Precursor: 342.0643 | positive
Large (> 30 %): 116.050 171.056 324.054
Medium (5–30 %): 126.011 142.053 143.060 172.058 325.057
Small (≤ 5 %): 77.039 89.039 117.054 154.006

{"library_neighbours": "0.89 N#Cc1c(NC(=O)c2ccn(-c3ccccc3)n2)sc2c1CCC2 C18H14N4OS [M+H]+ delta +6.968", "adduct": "[M+H]+", "candidate_formulas": "C17H12ClN3O3 (+0.9 ppm), C10H20ClF3NO2PS (-6.7 ppm), C12H8N9O2P (+9.3 ppm); 101 CHNOPSFCl formulas within 10 ppm", "formula": "C17H12ClN3O3", "neutral_losses": "H2O (water) to 324.054", "diagnostic_ions": "77.039 = phenyl", "smiles": "O=C(O)c1cc(C(=O)Nc2ccccc2Cl)n(-c2ccccc2)n1", "instrument": "Bruker timsTOF Pro 2", "collision_energy": "40 eV", "ccs": "180.7"}
